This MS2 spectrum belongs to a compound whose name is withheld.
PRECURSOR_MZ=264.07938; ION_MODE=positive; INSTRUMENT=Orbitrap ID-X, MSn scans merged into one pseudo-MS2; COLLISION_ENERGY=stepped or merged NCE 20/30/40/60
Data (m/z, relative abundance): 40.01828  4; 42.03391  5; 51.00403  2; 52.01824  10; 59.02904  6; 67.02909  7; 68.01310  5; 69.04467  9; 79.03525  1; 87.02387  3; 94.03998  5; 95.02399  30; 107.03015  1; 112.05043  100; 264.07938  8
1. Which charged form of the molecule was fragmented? [M+H]+
2. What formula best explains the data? C9H11F2N3O4
3. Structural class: Pyrimidine nucleosides / Pyrimidine 2-deoxyribonucleosides
4. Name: gemcitabine
5. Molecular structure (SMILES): Nc1ccn(C2OC(CO)C(O)C2(F)F)c(=O)n1
